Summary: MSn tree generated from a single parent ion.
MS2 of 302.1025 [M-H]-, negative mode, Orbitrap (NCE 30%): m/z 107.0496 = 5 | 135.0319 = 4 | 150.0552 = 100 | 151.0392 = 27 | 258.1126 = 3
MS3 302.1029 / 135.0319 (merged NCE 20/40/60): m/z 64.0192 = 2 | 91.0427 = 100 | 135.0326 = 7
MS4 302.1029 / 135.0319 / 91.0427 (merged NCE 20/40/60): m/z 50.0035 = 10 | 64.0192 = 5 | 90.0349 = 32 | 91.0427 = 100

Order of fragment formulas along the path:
C16H16NO5-, minus C9H11O3 gives C7H5NO2-, minus CO2 gives C6H5N-
FORMULA	C16H17NO5
SMILES	COC(=O)c1ccc(NC(=O)C2CC=CCC2C(=O)O)cc1
